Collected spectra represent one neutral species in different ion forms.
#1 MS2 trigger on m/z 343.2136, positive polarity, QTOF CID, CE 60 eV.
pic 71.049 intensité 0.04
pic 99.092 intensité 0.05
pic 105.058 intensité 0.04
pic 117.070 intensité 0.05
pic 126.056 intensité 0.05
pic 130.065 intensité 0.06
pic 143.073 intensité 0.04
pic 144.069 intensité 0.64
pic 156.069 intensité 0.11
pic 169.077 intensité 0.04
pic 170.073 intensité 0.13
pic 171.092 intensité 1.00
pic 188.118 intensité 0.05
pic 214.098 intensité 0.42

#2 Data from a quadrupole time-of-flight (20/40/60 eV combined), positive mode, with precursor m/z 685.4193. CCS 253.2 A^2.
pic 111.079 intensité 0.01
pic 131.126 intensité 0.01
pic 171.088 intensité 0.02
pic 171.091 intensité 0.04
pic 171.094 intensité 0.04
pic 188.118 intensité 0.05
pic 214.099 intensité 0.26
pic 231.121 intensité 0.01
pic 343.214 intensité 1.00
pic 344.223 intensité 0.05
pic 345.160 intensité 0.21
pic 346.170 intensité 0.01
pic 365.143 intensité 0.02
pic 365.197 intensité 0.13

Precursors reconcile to 342.2063 from 343.2136 as [M+H]+; 342.2060 from 685.4193 as [2M+H]+.
1. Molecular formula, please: C19H26N4O2
2. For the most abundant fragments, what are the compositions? from the [M+H]+ precursor, 214.098 C12H12N3O+, 171.092 C11H11N2+, 170.073 C10H8N3+, 156.069 C10H8N2+, 144.069 C9H8N2+
3. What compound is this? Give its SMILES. c1cn(-c2cccc(C(C)NC(=O)NC(C)CC3CCCO3)c2)cn1
